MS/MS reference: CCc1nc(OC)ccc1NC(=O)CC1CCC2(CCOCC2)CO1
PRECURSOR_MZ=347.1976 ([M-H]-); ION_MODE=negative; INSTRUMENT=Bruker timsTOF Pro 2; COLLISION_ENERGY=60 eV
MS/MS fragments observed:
# Large, over 30%
163.052
# Medium, 5 to 30%
135.056; 136.065; 148.029
CCS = 194.8
